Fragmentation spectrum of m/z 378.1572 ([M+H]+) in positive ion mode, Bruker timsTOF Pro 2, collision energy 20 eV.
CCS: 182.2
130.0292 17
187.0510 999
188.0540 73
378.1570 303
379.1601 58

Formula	C20H19N5O3
Fragments	187.0510 C10H7N2O2+
Smiles	Cc1noc(-c2ccccc2C(=O)N2CCN(C(=O)c3ccccn3)CC2)n1
